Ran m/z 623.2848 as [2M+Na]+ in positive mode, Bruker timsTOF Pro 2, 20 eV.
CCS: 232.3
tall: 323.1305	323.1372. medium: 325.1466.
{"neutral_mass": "300.1474", "formula": "C17H20N2O3", "fragments": "323.1372 C17H20N2NaO3+"}
